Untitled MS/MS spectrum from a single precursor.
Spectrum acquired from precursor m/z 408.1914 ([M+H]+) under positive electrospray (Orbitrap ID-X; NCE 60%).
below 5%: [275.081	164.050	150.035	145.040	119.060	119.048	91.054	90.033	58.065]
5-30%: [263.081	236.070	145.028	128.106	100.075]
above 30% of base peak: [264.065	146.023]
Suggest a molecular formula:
C23H25N3O4
SMILES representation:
O=C(Nc1ccccc1C(=O)NCCCN1CCOCC1)c1cc2ccccc2o1
What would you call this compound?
N-(2-{[3-(morpholin-4-yl)propyl]carbamoyl}phenyl)-1-benzofuran-2-carboxamide
